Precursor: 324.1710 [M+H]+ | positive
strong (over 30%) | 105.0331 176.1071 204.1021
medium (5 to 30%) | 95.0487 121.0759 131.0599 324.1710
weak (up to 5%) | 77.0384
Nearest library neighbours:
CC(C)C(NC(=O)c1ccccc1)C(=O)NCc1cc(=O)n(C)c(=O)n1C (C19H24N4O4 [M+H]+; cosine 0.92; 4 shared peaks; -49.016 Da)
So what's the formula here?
C19H21N3O2
Formula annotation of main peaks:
204.1021 C12H14NO2+, 176.1071 C11H14NO+, 105.0331 C7H5O+
Detected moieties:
amide, benzene ring
Structure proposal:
CC(C)C(NC(=O)c1ccccc1)C(=O)NN=Cc1ccccc1
Which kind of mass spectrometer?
Orbitrap ID-X
Collision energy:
stepped or merged NCE 15/20/45/60
